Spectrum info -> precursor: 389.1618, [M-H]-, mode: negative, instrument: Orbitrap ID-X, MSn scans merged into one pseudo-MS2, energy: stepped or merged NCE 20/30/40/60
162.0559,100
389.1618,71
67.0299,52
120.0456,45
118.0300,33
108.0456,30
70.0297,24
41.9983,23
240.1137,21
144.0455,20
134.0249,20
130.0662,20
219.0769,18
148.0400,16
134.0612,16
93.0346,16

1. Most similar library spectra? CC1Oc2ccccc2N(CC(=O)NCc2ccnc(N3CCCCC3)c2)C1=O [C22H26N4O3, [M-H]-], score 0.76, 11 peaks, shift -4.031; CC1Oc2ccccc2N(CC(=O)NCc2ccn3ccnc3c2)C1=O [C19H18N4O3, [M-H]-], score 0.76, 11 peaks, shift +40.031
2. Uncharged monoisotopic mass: 390.1692
3. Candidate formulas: C14H23F5N4O3 (+0.1 ppm), C22H22N4O3 (-0.3 ppm), C15H27F4N2O3P (-1.2 ppm), C11H25ClF2N8O3 (-4.0 ppm); 56 CHNOPSFCl formulas within 5 ppm
4. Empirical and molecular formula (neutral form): C22H22N4O3
5. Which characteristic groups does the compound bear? amide, lactam, benzene ring, imidazole
6. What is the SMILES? CC1Oc2ccccc2N(CC(=O)NCc2ccccc2Cn2ccnc2)C1=O
